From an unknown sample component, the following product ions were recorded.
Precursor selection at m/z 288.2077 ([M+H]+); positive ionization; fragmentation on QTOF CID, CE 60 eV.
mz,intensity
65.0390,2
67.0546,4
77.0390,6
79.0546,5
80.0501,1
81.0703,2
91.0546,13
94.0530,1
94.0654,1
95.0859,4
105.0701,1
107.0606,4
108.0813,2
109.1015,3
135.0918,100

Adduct [M+H]+ -> M = 288.2077 - 1.0073 = 287.2004 Da
Of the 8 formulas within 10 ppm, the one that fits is C17H25N3O (+2.3 ppm, RDBE 7).
Given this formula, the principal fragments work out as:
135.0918 C8H11N2+, loss of C9H15NO
107.0606 C6H7N2+, loss of C11H19NO
95.0859 C7H11+, loss of C10H15N3O
91.0546 C7H7+, loss of C10H19N3O
79.0546 C6H7+, loss of C11H19N3O
67.0546 C5H7+, loss of C12H19N3O
Formula C17H25N3O - structure C1(CC(=O)NCc2cc3n(n2)CCCC3)CC2CCC1C2.
